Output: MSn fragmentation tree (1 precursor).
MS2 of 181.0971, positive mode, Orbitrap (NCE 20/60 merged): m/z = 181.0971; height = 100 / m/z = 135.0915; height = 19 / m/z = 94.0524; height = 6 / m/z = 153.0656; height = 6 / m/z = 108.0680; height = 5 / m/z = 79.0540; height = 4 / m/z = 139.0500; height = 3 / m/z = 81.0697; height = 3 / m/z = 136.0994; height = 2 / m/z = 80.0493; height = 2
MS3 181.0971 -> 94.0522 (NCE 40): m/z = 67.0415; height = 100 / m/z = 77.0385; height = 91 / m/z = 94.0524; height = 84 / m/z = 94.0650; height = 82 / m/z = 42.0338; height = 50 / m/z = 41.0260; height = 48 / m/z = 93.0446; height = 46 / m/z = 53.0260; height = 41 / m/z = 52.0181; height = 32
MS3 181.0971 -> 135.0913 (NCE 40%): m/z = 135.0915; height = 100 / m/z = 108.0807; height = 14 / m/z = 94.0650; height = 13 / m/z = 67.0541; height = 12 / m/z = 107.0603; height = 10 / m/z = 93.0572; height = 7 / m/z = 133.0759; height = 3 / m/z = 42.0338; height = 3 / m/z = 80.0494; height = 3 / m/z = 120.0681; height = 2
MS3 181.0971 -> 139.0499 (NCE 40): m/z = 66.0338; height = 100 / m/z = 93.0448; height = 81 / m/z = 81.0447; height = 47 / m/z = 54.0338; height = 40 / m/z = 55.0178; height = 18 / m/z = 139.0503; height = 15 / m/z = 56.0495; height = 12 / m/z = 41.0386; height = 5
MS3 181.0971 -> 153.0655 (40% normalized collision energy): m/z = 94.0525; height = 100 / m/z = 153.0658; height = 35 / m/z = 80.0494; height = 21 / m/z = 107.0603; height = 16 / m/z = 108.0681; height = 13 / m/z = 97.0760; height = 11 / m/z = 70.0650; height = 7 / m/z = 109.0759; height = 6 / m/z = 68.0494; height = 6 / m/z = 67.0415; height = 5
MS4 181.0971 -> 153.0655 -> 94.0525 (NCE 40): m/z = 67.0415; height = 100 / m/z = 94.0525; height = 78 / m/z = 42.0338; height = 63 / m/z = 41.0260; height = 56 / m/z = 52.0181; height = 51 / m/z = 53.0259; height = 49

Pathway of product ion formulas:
C9H13N2O2+ -(C4H7O2)-> C5H6N2+
C9H13N2O2+ -(CH2O2)-> C8H11N2+
C9H13N2O2+ -(C3H6)-> C6H7N2O2+
C9H13N2O2+ -(C2H4)-> C7H9N2O2+ -(C2H3O2)-> C5H6N2+
adduct	[M+H]+
formula	C9H12N2O2
smiles	O=C([O-])C[n+]1c[nH]c2c1CCCC2
